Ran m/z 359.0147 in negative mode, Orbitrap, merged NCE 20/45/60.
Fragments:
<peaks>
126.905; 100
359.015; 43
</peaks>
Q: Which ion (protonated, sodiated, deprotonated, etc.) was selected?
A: [M-H]-
Q: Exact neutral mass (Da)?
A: 360.0222
Q: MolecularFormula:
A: C14H17IO3
Q: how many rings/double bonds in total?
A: 6
Q: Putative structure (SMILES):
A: COC(=O)C(C)C(c1ccc(I)c(O)c1)C1CC1
